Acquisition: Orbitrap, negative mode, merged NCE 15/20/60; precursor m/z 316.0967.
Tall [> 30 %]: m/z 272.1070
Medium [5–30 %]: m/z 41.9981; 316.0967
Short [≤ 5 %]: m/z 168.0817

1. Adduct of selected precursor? [M-H]-
2. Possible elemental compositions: C11H21ClFNO6 (-0.5 ppm), C15H16ClN5O (-1.1 ppm), C13H20FN3OS2 (+2.5 ppm), C20H15NO3 (-3.8 ppm); 28 CHNOPSFCl formulas within 5 ppm
3. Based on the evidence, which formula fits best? C20H15NO3
4. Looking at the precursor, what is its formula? C20H14NO3-
5. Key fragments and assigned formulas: 272.1070 C19H14NO-, 168.0817 C12H10N-, 41.9981 CNO-
6. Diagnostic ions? 41.9981 = cyanate
7. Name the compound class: Benzenoids > Benzene and substituted derivatives > Anilides
8. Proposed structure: O=C(O)c1ccccc1C(=O)Nc1ccc(-c2ccccc2)cc1
9. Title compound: Kartogenin
